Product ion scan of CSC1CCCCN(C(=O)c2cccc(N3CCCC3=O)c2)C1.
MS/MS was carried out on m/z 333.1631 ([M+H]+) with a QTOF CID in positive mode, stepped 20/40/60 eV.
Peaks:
mz <- c(188.0709, 160.0759, 285.1600, 333.1635, 132.0446, 104.0498, 217.0973, 117.0578, 132.0810, 115.0545, 205.0979, 117.0706, 91.0549)
intensity <- c(100, 50, 29, 13, 7, 7, 7, 6, 6, 5, 4, 3, 2)
Collision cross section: 179.1
